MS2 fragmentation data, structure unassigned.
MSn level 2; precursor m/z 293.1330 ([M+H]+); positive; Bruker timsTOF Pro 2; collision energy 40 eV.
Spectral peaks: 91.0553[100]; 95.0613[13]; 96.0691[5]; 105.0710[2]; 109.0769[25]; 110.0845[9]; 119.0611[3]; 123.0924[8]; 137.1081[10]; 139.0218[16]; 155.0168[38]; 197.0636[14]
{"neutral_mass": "292.1245", "precursor_ion": "C15H21N2O2S+", "fragments": "155.0168 C7H7O2S+, 109.0769 C6H9N2+, 91.0553 C7H7+", "formula": "C15H20N2O2S", "rdbe": "7", "groups": "benzene ring, imidazole", "smiles": "CCc1nccn1CCCS(=O)(=O)c1ccc(C)cc1", "name": "2-ethyl-1-[3-(4-methylbenzenesulfonyl)propyl]-1H-imidazole"}
